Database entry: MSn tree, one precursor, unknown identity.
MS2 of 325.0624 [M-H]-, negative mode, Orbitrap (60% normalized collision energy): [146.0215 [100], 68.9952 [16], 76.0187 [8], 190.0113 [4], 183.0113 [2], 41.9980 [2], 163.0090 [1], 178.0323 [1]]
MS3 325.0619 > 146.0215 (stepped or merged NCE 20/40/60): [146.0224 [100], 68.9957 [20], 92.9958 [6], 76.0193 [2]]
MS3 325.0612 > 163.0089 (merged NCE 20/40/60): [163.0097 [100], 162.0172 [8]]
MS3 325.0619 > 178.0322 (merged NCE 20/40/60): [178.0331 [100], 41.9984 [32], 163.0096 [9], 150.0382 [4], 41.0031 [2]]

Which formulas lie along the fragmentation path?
C15H12F3N2OS- -(C9H9NOS)-> C6H3F3N-
C15H12F3N2OS- -(C7H7F3N)-> C8H5NOS-
C15H12F3N2OS- -(C6H4F3N)-> C9H8NOS-
{"formula": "C15H13F3N2OS", "smiles": "O=C(NCC1(c2ccsc2)CC1)c1ccc(C(F)(F)F)nc1"}
